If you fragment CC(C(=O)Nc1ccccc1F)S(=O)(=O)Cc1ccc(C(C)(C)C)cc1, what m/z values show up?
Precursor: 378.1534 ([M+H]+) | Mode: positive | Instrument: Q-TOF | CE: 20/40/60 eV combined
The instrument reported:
strong (>30%): 147.117
medium (5-30%): 105.071 117.070 119.086 132.094
weak (<5%): 91.055 107.087 131.085
